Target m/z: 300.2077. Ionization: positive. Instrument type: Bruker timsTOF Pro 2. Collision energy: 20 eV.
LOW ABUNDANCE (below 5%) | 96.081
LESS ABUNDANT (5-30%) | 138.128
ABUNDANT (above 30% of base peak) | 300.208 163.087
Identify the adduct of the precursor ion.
[M+H]+
Mass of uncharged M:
299.1998
MolecularFormula:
C18H25N3O
Q: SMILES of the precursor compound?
N(C(=O)N1C2CCC1CC1(CC1)C2)c1c(C)cc(C)nc1C
